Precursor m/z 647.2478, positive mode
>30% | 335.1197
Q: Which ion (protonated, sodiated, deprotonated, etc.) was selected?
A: [2M+Na]+
Q: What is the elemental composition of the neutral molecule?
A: C18H20N2OS
Q: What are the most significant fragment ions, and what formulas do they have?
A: 335.1197 C18H20N2NaOS+
Q: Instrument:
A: Bruker timsTOF Pro 2
Q: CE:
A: 40 eV
Q: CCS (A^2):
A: 261.9
